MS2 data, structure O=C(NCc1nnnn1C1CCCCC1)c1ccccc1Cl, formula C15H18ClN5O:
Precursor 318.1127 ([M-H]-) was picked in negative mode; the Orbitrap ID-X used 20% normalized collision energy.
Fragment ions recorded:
abundant (30-100%) | 318.112
less abundant (5-30%) | 42.009 123.092 236.033
